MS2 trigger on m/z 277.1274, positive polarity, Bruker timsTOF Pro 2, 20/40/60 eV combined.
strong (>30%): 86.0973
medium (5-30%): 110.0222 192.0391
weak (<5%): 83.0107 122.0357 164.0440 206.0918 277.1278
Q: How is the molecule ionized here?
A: [M+H]+
Q: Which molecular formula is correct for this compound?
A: C11H15F3N4O
Q: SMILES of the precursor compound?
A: CCN(C(=O)Nc1cnn(CC(F)(F)F)c1)C1CC1
